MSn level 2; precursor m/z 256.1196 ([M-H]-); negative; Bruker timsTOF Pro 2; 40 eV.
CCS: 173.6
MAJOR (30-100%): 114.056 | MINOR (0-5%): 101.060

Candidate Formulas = C13H23NS2 (-1.2 ppm), C12H19NO5 (+2.2 ppm), C10H21F2NO2S (+3.0 ppm); 10 CHNOPSFCl formulas within 10 ppm
Formula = C12H19NO5
Precursor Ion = C12H18NO5-
Smiles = O=C(O)C1CCCN1C(=O)COCC1CCCO1
